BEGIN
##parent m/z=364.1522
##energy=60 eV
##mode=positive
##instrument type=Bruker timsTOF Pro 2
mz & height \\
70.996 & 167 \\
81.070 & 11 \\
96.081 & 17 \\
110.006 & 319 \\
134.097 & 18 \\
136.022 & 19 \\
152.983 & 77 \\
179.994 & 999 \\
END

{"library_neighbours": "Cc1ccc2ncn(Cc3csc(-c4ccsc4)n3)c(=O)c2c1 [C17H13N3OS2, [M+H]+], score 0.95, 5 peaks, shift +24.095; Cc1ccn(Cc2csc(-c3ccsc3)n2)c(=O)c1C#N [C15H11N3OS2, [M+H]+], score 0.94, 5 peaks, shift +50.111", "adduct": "[M+H]+", "formula": "C18H25N3OS2", "fragments": "179.994 C8H6NS2+", "name": "N-propyl-1-({[2-(thiophen-3-yl)-1,3-thiazol-4-yl]methyl}amino)cyclohexane-1-carboxamide", "smiles": "s1ccc(-c2nc(CNC3(C(=O)NCCC)CCCCC3)cs2)c1"}
